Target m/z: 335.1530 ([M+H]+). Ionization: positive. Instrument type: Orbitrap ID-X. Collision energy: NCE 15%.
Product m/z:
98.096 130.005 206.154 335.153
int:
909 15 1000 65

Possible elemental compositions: C14H24FN2O4P (-0.1 ppm), C11H22F4N4OS (+2.0 ppm), C18H23ClN2O2 (+2.7 ppm), C11H25F3N4S2 (-4.6 ppm); 27 CHNOPSFCl formulas within 5 ppm. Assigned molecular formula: C18H23ClN2O2. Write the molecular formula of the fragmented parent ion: C18H24ClN2O2+. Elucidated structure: C1(COc2ccncc2Cl)CCN(C(=O)C2CC=CCC2)CC1. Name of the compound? 3-chloro-4-{[1-(cyclohex-3-ene-1-carbonyl)piperidin-4-yl]methoxy}pyridine.
